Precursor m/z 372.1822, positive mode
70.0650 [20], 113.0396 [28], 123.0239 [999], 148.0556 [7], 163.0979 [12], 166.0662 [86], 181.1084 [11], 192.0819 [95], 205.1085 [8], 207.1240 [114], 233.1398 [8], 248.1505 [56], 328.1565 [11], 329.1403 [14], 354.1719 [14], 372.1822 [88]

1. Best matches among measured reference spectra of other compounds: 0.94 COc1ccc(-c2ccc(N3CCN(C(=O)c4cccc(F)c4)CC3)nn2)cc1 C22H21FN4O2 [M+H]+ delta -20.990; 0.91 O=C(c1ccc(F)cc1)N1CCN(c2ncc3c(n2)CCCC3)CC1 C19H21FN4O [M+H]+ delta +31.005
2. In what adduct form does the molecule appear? [M+H]+
3. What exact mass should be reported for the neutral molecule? 371.1758
4. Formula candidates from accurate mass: C18H26FNO6 (+1.4 ppm), C19H22FN5O2 (-2.2 ppm), C10H24F2N9O2P (-2.5 ppm), C14H25F4N5S (-4.7 ppm); 30 CHNOPSFCl formulas within 5 ppm
5. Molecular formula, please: C19H22FN5O2
6. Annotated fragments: 248.1505 C12H18N5O+, 207.1240 C10H15N4O+, 192.0819 C11H11FNO+, 166.0662 C9H9FNO+, 123.0239 C7H4FO+
7. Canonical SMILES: O=C(c1cccc(F)c1)N1CCN(c2cc(N3CCOCC3)ncn2)CC1
8. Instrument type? Orbitrap ID-X
9. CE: NCE 45
